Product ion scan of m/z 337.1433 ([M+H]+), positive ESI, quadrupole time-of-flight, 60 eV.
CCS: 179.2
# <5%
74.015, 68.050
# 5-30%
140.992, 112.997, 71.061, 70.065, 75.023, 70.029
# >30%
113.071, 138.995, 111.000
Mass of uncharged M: 336.1353. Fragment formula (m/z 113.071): C5H9N2O+. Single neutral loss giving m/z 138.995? C9H18N4O. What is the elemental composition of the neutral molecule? C16H21ClN4O2. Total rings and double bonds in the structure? 8. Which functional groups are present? amide; tertiary amine; urea; benzene ring; piperazine; aryl chloride. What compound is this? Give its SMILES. O=C1NCCN1CCN1CCN(C(=O)c2ccccc2Cl)CC1. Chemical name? 1-{2-[4-(2-chlorobenzoyl)piperazin-1-yl]ethyl}imidazolidin-2-one.
